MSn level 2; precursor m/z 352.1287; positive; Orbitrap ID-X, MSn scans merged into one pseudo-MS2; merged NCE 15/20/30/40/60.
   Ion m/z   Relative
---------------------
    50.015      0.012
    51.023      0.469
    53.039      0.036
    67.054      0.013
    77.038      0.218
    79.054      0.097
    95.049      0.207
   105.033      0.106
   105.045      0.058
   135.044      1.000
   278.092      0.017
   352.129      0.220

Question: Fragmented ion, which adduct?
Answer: [M+H]+
Question: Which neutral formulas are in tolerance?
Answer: C19H17N3O4 (-1.4 ppm), C13H18N7O3P (+1.6 ppm), C10H16F3N9S (+3.6 ppm), C13H23Cl2N5O2 (-4.1 ppm); 36 CHNOPSFCl formulas within 5 ppm
Question: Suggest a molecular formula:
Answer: C19H17N3O4
Question: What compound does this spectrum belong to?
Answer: ETHYL 4-{[(2H-1,3-BENZODIOXOL-5-YL)METHYL]AMINO}QUINAZOLINE-2-CARBOXYLATE
Question: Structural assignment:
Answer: CCOC(=O)c1nc(NCc2ccc3c(c2)OCO3)c2ccccc2n1
